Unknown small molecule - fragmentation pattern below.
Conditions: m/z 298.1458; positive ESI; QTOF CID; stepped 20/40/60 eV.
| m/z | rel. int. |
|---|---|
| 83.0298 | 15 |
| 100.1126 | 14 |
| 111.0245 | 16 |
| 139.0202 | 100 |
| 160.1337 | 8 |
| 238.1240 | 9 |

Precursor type [M+H]+; M(neutral) = 298.1458 - 1.0073 = 297.1385 Da.
The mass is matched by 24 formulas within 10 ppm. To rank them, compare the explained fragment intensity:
C15H20FNO4 +3.0 ppm, 100%
C15H21ClFN3 -7.7 ppm, 95%
C8H20FN7O2S +0.7 ppm, 90%
C12H21F2NO5 -0.9 ppm, 90%
C8H17F2N7O3 +8.2 ppm, 90%
m/z 160.1337 -> C8H18NO2+ (from C15H20FNO4); no match within C15H21ClFN3.
Highest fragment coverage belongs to C15H20FNO4, which deviates by +3.0 ppm and has RDBE 6.
Identify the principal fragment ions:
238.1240 C13H17FNO2+, loss of C2H4O2
160.1337 C8H18NO2+, loss of C7H3FO2
139.0202 C7H4FO2+, loss of C8H17NO2
111.0245 C6H4FO+, loss of C9H17NO3
100.1126 C6H14N+, loss of C9H7FO4
83.0298 C5H4F+, loss of C10H17NO4
Fragment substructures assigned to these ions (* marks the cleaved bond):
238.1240 *C(CC(C)CC)NC(=O)c1ccc(O)c(F)c1
160.1337 *NC(CC(C)CC)C(=O)OC
139.0202 *C(=O)c1ccc(O)c(F)c1
111.0245 *c1ccc(O)c(F)c1
Structure: c1(C(=O)NC(CC(C)CC)C(=O)OC)ccc(O)c(F)c1 (C15H20FNO4).
Isomers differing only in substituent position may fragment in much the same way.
